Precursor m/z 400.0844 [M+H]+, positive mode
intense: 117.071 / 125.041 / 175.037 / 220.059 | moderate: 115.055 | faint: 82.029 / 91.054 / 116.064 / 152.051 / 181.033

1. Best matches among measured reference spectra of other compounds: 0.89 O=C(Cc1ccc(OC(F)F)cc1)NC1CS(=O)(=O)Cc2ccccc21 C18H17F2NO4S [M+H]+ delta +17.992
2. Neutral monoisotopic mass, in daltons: 399.0752
3. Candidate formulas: C10H15F2N7O6S (-0.3 ppm), C18H16F3NO4S (+4.8 ppm), C29H9N3 (-6.3 ppm), C15H15ClFN5O5 (+6.4 ppm); 192 CHNOPSFCl formulas within 10 ppm
4. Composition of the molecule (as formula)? C18H16F3NO4S
5. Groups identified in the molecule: amide; sulfone; benzene ring; aryl fluoride
6. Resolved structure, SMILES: O=C(Cc1ccc(OC(F)F)c(F)c1)NC1CS(=O)(=O)Cc2ccccc21
7. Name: 2-[4-(difluoromethoxy)-3-fluorophenyl]-N-(2,2-dioxo-3,4-dihydro-1H-2lambda6-benzothiopyran-4-yl)acetamide
8. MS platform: Bruker timsTOF Pro 2
9. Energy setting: 40 eV
10. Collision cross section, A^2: 188.5
